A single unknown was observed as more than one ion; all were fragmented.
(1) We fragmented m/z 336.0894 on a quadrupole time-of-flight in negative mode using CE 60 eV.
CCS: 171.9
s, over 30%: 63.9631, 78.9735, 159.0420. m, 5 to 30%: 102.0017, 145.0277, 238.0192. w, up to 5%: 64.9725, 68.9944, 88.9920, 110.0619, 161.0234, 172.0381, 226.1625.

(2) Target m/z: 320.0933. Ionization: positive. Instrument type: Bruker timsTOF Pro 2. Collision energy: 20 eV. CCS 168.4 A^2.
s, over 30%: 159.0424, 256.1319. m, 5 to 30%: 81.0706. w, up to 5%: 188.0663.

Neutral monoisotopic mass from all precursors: 337.0967 from 336.0894 as [M-H]-; 337.0966 from 320.0933 as [M+H-H2O]+.
What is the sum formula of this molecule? C14H18F3NO3S. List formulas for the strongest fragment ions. from the [M+H-H2O]+ precursor, 159.0424 C8H6F3+; 81.0706 C6H9+. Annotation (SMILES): S(=O)(=O)(Cc1cccc(C(F)(F)F)c1)NC1CCCCC1O. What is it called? N-[(1S,2S)-2-hydroxycyclohexyl]-1-[3-(trifluoromethyl)phenyl]methanesulfonamide.
